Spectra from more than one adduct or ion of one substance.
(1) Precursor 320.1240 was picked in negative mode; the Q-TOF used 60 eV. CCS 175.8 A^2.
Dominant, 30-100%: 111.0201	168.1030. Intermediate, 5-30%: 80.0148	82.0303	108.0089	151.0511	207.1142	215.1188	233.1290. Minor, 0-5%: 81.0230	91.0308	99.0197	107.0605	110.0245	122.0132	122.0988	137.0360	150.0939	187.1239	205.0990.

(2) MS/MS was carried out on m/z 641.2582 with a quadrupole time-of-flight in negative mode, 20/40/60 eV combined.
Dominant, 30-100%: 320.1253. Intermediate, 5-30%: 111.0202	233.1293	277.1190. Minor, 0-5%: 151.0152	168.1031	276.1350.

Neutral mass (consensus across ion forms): 321.1313 from 320.1240 as [M-H]-; 321.1327 from 641.2582 as [2M-H]-
- Which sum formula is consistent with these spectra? C15H19N3O5
- Write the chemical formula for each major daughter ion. from the [M-H]- precursor, 168.1030 C9H14NO2-, 111.0201 C4H3N2O2-, 108.0089 C5H2NO2-, 82.0303 C4H4NO-, 80.0148 C4H2NO-
- Structure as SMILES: O=C(O)C1CC2CCCCC2N1C(=O)Cn1ccc(=O)[nH]c1=O
